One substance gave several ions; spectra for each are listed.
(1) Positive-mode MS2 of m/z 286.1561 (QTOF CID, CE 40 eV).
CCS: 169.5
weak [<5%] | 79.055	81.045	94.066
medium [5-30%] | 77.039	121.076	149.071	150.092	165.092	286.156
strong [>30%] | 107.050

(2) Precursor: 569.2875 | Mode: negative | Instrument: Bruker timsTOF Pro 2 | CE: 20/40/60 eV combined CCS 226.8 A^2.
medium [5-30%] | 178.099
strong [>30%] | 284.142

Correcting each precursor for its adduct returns 285.1488 from 286.1561 as [M+H]+; 285.1474 from 569.2875 as [2M-H]-.
Formula	C16H19N3O2
Fragments	from the [2M-H]- precursor, 284.142 C16H18N3O2-, 178.099 C9H12N3O-
Smiles	N(C)(Cc1cccc(O)c1)C(=O)C1CCc2cncn2C1
